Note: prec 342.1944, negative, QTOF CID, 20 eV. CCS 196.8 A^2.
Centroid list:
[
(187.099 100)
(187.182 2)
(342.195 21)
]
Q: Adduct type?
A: [M-H]-
Q: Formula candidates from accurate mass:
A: C13H28F3N5S (-0.2 ppm), C10H27ClFN9O (+1.6 ppm), C18H25N5O2 (+2.5 ppm), C14H31ClFN3O3 (-6.2 ppm), C12H30ClN5O4 (+8.9 ppm); 28 CHNOPSFCl formulas within 10 ppm
Q: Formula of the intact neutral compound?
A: C18H25N5O2
Q: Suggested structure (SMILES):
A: Cc1cc(C)n(-c2ccc(NC(=O)NCCC3CCCCO3)cn2)n1
